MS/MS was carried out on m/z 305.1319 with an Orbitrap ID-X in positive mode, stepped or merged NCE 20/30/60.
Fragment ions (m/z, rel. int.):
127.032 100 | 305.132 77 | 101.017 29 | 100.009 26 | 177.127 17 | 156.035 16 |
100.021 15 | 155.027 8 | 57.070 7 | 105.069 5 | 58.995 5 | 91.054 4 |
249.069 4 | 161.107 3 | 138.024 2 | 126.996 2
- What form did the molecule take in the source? [M+H]+
- m/z 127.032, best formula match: C5H7N2S+
- Neutral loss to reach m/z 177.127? C4H4N2OS
- Which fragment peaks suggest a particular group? 57.070 = butyl cation
- Formula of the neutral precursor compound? C16H20N2O2S
- double_bond_equivalents: 8
- Groups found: amide, benzene ring, thiazole
- Structure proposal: CC(Oc1ccc(C(C)(C)C)cc1)C(=O)Nc1nccs1
